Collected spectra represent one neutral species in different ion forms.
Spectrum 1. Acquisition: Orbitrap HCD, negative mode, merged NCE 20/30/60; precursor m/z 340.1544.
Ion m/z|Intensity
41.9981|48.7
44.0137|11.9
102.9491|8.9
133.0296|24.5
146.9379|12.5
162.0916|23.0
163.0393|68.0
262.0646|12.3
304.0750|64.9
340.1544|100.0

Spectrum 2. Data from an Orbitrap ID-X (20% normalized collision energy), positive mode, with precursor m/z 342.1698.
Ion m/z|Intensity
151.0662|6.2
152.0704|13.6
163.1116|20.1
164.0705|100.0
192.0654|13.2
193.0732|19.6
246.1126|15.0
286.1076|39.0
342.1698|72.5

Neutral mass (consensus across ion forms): 341.1617 from 340.1544 as [M-H]-, 341.1625 from 342.1698 as [M+H]+
Q: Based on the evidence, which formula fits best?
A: C20H23NO4
Q: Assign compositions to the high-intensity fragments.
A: from the [M-H]- precursor, 163.0393 C9H7O3-, 162.0916 C10H12NO-, 133.0296 C8H5O2-, 44.0137 CH2NO-, 41.9981 CNO-
Q: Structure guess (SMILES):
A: CCC(C(=O)NCCC(O)c1ccc2c(c1)OCO2)c1ccccc1
